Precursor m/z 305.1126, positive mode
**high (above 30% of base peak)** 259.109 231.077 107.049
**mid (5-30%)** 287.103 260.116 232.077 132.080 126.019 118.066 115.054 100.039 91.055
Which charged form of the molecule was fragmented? [M+H]+. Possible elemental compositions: C8H19ClF2N6S (+1.6 ppm), C15H16N2O5 (-2.0 ppm), C16H17FN2OS (+2.5 ppm), C14H21ClO5 (-8.0 ppm); 49 CHNOPSFCl formulas within 10 ppm. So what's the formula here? C15H16N2O5. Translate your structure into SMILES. COc1cc(C(=O)Nc2ccc(CC(C)C(=O)O)cc2)on1. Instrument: Bruker timsTOF Pro 2. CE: 20/40/60 eV combined. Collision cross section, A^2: 163.8.
